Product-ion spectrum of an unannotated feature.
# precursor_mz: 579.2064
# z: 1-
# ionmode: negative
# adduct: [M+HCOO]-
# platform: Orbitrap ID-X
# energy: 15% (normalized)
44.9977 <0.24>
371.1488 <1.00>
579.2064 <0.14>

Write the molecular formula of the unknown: C27H34O11
Deduced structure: COc1ccc(CC2C(=O)OCC2Cc2ccc(OC3OC(CO)C(O)C(O)C3O)c(OC)c2)cc1OC
Proposed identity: Styraxlignolide f
